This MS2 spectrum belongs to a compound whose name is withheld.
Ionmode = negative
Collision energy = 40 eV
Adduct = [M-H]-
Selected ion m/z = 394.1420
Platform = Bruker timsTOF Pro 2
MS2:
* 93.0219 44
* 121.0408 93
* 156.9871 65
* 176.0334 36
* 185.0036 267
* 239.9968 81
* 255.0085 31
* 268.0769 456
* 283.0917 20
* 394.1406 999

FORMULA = C16H24F3N3O3S
SMILES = CCCN1CCC(CNS(=O)(=O)c2ccc(OCC(F)(F)F)nc2)CC1
